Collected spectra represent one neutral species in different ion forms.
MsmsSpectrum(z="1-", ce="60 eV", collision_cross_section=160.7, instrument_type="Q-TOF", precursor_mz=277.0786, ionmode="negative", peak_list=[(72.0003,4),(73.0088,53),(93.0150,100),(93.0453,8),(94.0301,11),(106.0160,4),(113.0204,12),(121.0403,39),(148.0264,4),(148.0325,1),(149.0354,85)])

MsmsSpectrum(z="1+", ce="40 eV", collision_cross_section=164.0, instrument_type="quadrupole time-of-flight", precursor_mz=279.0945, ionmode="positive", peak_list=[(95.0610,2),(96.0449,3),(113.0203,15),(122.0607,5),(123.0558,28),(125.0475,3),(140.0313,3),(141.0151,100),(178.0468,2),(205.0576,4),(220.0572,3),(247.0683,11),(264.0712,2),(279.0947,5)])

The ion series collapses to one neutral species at 278.0859 from 277.0786 as [M-H]-, 278.0872 from 279.0945 as [M+H]+.
formula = C14H12F2N2O2
fragments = from the [M-H]- precursor, 149.0354 C7H5N2O2-, 121.0403 C6H5N2O-, 113.0204 C6H3F2-, 93.0150 C6H2F-, 73.0088 C6H-
smiles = COc1ccc(NC(=O)c2cc(F)cc(F)c2)c(C)n1
